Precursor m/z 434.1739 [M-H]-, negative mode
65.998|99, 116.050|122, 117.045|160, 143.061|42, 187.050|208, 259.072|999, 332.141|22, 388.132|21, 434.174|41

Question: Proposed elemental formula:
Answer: C24H25N3O5
Question: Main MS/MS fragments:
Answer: 259.072 C13H11N2O4-, 187.050 C10H7N2O2-, 116.050 C8H6N-
Question: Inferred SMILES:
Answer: c1cccc(-n2nc(C(=O)OCC)c(OCC(=O)Nc3ccc(C(C)C)cc3)cc2=O)c1
Question: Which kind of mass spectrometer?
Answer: Orbitrap ID-X
Question: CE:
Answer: NCE 15/20/60 merged
